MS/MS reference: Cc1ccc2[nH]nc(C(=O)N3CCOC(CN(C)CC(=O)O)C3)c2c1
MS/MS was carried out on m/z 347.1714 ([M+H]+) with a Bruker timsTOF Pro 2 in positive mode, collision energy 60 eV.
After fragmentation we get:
74.060 (4, C3H8NO+), 77.039 (16, C6H5+), 102.055 (3, C4H8NO2+), 103.055 (8), 104.050 (35), 128.070 (2, C6H10NO2+), 131.061 (14, C8H7N2+), 158.073 (5, C9H8N3+), 159.056 (100, C9H7N2O+)
CCS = 179.9
